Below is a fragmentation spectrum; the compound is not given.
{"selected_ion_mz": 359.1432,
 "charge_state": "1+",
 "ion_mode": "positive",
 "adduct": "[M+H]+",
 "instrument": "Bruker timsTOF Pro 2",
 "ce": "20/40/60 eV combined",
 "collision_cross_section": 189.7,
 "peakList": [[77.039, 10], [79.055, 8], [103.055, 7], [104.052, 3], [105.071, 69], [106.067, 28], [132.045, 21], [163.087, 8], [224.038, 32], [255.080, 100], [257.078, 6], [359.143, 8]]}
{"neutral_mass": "358.1351", "precursor_ion": "C19H23N2O3S+", "fragments": "224.038 C10H10NO3S+; 132.045 C8H6NO+; 105.071 C8H9+", "formula": "C19H22N2O3S", "rdbe": "10", "groups": "amide, aniline nitrogen, sulfonamide, benzene ring", "smiles": "C1CCN(c2ccc(C(=O)N(C)C(C)c3ccccc3)cc2)S1(=O)=O"}
